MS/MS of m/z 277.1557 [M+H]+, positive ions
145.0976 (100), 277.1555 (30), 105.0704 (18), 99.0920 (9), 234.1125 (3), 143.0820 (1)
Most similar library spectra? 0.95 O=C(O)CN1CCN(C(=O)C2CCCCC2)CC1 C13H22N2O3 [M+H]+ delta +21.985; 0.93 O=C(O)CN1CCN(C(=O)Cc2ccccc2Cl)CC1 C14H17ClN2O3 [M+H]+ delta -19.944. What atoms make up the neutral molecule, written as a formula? C15H20N2O3. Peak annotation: 145.0976 C6H13N2O2+; 105.0704 C8H9+; 99.0920 C5H11N2+. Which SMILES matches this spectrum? Cc1ccccc1CC(=O)N1CCN(CC(=O)O)CC1. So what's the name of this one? 2-{4-[2-(2-methylphenyl)acetyl]piperazin-1-yl}acetic acid. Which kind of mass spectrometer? Bruker timsTOF Pro 2. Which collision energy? 20 eV.
